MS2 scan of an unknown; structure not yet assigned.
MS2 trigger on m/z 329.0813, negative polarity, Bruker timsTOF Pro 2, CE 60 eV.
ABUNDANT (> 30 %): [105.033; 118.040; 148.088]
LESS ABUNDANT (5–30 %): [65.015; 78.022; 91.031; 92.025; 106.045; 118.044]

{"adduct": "[M-H]-", "precursor_ion": "C16H14ClN4O2-", "formula": "C16H15ClN4O2", "rdbe": "11", "groups": "amide, benzene ring, pyrazole, aryl chloride", "smiles": "c1c(-c2cccc(Cl)c2)noc1C(=O)Nc1ccnn1CCC"}
